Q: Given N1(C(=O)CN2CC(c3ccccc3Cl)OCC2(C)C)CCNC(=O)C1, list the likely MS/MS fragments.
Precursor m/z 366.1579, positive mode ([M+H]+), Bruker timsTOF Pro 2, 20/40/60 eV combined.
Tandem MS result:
+++ [> 30 %] | 366.1587 [C18H25ClN3O3+]	166.0427 [C9H9ClN+]	130.0661 [C9H8N+]	294.1007 [C14H17ClN3O2+]
++ [5–30 %] | 131.0733 [C9H9N+]	238.0999 [C13H17ClNO+]	103.0553 [C8H7+]	139.0313 [C8H8Cl+]	138.0232 [C8H7Cl+]	125.0160 [C7H6Cl+]	249.0796 [C13H14ClN2O+]
+ [≤ 5 %] | 164.0267 [C9H7ClN+]	168.0582 [C9H11ClN+]	266.1059 [C13H17ClN3O+]	129.0665 [C5H9N2O2+]	113.0717 [C5H9N2O+]
CCS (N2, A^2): 190.0
